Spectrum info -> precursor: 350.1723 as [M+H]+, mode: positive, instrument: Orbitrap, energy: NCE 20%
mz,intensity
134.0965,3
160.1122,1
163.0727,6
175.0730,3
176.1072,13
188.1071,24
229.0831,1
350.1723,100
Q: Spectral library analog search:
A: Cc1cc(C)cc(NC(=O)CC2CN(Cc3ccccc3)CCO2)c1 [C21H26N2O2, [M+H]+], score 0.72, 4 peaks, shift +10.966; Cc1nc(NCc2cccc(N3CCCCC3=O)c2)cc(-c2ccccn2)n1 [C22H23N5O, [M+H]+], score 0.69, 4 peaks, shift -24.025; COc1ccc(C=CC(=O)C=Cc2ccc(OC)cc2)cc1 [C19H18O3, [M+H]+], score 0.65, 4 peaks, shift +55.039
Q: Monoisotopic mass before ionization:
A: 349.1651
Q: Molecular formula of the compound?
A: C18H19N7O
Q: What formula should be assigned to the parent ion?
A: C18H20N7O+
Q: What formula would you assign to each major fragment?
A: 188.1071 C12H14NO+, 176.1072 C11H14NO+, 163.0727 C6H7N6+, 134.0965 C9H12N+
Q: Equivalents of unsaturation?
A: 13
Q: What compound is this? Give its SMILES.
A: CCN(C(=O)C1CN(c2cc(-n3cncn3)ncn2)C1)c1ccccc1
